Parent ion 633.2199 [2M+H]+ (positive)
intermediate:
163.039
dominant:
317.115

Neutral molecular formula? C16H16N2O5
Fragment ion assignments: 317.115 C16H17N2O5+, 163.039 C9H7O3+
Resolved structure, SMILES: COC(=O)c1ccc(C(=O)N(C2CC2)C2CC(=O)NC2=O)cc1
MS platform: Bruker timsTOF Pro 2
Which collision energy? 20 eV
Collision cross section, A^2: 236.8
